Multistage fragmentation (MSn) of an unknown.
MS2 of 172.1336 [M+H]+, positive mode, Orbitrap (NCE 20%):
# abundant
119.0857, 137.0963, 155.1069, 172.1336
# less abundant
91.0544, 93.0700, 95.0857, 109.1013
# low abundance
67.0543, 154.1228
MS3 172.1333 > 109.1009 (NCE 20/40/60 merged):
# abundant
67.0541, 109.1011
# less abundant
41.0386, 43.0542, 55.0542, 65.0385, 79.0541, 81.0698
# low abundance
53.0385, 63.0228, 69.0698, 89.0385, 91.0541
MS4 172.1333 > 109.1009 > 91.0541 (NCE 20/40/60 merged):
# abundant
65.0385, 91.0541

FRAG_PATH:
C9H18NO2+ -(CH5NO2)-> C8H13+ -(CH6)-> C7H7+
MolecularFormula: C9H17NO2
Best-matching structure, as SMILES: NC1CCCCC1CCC(=O)O
